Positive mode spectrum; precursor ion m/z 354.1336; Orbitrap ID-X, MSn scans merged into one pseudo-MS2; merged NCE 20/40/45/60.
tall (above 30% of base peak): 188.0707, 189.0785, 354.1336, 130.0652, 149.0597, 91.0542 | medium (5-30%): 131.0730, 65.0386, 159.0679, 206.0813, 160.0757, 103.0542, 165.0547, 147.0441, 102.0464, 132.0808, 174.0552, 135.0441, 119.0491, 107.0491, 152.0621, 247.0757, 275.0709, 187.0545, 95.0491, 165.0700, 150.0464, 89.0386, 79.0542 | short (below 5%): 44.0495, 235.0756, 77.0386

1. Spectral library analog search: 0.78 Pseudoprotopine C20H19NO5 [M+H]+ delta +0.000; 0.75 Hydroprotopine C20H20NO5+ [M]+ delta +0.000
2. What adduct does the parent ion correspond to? [M+H]+
3. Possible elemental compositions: C20H19NO5 (0.0 ppm), C10H17F2N7O5 (+1.1 ppm), C11H21F2N7S2 (-1.3 ppm), C8H19F4N7O2S (+1.7 ppm); 38 CHNOPSFCl formulas within 5 ppm
4. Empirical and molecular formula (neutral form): C20H19NO5
5. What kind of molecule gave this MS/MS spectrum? Alkaloids and derivatives > Protopine alkaloids
6. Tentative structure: CN1CCc2cc3c(cc2C(=O)Cc2ccc4c(c2C1)OCO4)OCO3
7. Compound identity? protopine
8. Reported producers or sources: Chelidonium majus, Fumaria vaillantii, Corydalis yanhusuo and others
